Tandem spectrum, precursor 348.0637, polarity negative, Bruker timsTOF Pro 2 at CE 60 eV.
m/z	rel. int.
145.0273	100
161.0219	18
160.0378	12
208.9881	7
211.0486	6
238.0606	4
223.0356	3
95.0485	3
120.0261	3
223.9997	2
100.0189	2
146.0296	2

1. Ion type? [M-H]-
2. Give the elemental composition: C13H14F3N3O3S
3. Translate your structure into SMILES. Cc1cc(NS(=O)(=O)c2ccc(C(F)(F)F)cc2)nn1CCO
4. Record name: N-[1-(2-hydroxyethyl)-5-methyl-1H-pyrazol-3-yl]-4-(trifluoromethyl)benzene-1-sulfonamide
